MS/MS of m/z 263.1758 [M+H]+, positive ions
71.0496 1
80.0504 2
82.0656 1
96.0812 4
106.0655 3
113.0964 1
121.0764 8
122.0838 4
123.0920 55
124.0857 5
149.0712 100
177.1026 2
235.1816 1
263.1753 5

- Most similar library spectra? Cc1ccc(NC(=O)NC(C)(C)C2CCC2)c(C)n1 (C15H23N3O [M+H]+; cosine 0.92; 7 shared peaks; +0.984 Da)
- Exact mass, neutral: 262.1681
- Candidate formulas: C15H22N2O2 (+1.5 ppm), C10H23ClN6 (+4.8 ppm), C13H27O3P (-4.8 ppm), C14H27ClO2 (-5.5 ppm), C8H19FN8O (+7.4 ppm); 7 CHNOPSFCl formulas within 10 ppm
- Which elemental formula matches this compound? C15H22N2O2
- Exercise: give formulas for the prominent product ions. 149.0712 C8H9N2O+, 123.0920 C7H11N2+, 122.0838 C7H10N2+, 121.0764 C7H9N2+, 96.0812 C6H10N+
- Total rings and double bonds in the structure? 6
- Connectivity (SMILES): c1(C)nc(C)ccc1NC(=O)C1CCCOC1CC
- Instrument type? Bruker timsTOF Pro 2
- Energy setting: 40 eV
- Collision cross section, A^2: 164.8
